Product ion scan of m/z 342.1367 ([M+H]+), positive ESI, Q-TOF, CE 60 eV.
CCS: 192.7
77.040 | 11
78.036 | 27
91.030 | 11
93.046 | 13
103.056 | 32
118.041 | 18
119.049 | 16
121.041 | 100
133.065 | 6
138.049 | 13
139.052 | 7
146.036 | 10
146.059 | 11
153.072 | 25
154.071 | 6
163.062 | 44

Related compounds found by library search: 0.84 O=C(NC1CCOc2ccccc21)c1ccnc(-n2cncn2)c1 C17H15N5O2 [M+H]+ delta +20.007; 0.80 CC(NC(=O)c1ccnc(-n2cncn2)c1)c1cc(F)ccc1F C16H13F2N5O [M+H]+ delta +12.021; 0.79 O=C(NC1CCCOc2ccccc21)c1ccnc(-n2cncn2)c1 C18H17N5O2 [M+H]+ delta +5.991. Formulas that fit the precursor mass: C10H21F5N3O2P (+0.8 ppm), C14H17F2N5O3 (-1.5 ppm), C17H16FN5O2 (+1.8 ppm), C15H21FN3O3P (-3.0 ppm), C12H17ClFN9 (+4.3 ppm); 55 CHNOPSFCl formulas within 10 ppm. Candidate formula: C17H16FN5O2. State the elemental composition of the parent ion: C17H17FN5O2+. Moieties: amide; methoxy; benzene ring; pyridine; aryl fluoride. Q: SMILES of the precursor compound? COc1cccc(F)c1C(C)NC(=O)c1ccnc(-n2cncn2)c1. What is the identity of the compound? N-[1-(2-fluoro-6-methoxyphenyl)ethyl]-2-(1H-1,2,4-triazol-1-yl)pyridine-4-carboxamide.
